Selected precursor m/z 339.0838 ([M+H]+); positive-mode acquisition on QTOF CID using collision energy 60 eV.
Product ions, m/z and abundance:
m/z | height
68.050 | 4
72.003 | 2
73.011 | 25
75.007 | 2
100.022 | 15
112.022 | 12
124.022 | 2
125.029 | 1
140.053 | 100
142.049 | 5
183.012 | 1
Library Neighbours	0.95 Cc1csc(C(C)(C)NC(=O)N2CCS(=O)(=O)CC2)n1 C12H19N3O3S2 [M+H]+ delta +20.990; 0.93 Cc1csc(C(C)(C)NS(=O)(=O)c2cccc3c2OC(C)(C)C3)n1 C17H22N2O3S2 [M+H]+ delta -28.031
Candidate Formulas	C8H15F4N4O4P (-0.5 ppm), C15H18N2O3S2 (+1.9 ppm), C9H18ClF3N4O2S (-7.6 ppm), C11H16ClFN4O5 (-8.3 ppm), C18H12ClFN4 (+9.1 ppm); 108 CHNOPSFCl formulas within 10 ppm
Formula	C15H18N2O3S2
Fragments	140.053 C7H10NS+, 100.022 C4H6NS+, 68.050 C4H6N+
Smiles	Cc1csc(C(C)(C)NC(=O)c2cccc(S(C)(=O)=O)c2)n1
